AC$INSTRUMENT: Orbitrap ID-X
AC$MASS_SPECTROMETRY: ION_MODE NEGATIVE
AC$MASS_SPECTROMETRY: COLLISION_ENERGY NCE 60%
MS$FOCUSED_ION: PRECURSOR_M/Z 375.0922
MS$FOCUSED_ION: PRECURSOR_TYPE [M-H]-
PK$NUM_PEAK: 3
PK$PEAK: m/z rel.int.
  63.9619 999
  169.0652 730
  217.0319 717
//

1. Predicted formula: C20H16N4O2S
2. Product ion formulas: 217.0319 C12H9O2S-, 63.9619 O2S-
3. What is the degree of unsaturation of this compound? 15
4. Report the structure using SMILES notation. O=S(=O)(Nc1cc(-c2cccnc2)[nH]n1)c1cccc(-c2ccccc2)c1
